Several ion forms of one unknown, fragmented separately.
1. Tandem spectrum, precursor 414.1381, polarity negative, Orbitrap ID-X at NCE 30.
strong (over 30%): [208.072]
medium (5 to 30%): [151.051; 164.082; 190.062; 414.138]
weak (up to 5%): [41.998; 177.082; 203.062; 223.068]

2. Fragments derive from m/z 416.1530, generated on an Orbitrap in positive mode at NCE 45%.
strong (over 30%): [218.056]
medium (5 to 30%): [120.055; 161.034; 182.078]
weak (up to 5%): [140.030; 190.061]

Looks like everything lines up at 415.1454 from 414.1381 as [M-H]-; 415.1457 from 416.1530 as [M+H]+ neutral.
Question: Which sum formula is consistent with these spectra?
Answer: C20H19F2N5O3
Question: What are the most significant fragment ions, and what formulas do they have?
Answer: from the [M+H]+ precursor, 218.056 C10H8N3O3+, 182.078 C10H10F2N+, 161.034 C8H5N2O2+
Question: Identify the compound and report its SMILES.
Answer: Cn1c(=O)c2cc(C(=O)NC3CCN(c4ccc(F)cc4F)C3)cnc2n(C)c1=O
